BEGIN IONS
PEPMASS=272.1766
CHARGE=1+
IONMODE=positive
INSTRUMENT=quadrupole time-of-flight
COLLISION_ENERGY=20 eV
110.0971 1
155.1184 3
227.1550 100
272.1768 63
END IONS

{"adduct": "[M+H]+", "formula": "C16H21N3O", "smiles": "CC(C(N)=O)N1CCC(c2c[nH]c3ccccc23)CC1", "name": "2-[4-(1H-indol-3-yl)piperidin-1-yl]propanamide"}
